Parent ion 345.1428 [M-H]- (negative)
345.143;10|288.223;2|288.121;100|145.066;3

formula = C19H20F2N2O2
smiles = Fc1ccc(C(NC(=O)CCc2ccccc2C)C(=O)NC)cc1F
instrument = Bruker timsTOF Pro 2
collision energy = 20 eV
ccs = 184.2
